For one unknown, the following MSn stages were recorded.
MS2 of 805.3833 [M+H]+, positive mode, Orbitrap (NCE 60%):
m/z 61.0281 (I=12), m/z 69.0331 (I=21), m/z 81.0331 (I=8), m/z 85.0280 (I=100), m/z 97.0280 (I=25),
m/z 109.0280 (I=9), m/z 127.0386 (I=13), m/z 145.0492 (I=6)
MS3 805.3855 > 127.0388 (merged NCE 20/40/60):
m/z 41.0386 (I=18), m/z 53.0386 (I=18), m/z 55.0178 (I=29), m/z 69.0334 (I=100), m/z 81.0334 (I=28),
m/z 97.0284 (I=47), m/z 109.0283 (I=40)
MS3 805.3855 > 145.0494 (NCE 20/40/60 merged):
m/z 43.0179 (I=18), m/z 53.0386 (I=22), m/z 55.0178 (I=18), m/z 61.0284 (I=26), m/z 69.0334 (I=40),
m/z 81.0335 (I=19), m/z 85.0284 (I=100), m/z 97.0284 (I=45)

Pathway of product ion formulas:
C38H61O18+ -(C32H54O15)-> C6H7O3+
C38H61O18+ -(C32H52O14)-> C6H9O4+
{"formula": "C38H60O18", "name": "Rebaudioside B", "smiles": "C=C1CC23CCC4C(C)(C(=O)O)CCCC4(C)C2CCC1(OC1OC(CO)C(O)C(OC2OC(CO)C(O)C(O)C2O)C1OC1OC(CO)C(O)C(O)C1O)C3", "main_family": "Asteraceae"}
